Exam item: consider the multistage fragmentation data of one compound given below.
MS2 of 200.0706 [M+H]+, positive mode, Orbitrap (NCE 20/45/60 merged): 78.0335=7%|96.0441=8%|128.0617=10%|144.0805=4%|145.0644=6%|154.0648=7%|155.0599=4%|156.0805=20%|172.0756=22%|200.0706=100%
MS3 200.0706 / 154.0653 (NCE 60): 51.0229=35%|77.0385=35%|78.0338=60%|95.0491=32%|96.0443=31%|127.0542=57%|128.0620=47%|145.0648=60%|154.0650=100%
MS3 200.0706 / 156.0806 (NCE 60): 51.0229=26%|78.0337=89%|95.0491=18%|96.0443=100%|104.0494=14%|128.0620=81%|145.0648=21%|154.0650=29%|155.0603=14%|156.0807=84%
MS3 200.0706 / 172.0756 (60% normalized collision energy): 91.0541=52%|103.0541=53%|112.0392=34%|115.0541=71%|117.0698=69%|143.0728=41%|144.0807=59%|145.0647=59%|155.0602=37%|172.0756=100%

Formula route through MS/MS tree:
C12H10NO2+, minus CH2O2 gives C11H8N+
C12H10NO2+, minus CO2 gives C11H10N+
C12H10NO2+, minus CO gives C11H10NO+
Formula: C12H9NO2
Smiles: O=C(O)c1ccncc1-c1ccccc1
Name: 3-Phenylisonicotinic acid
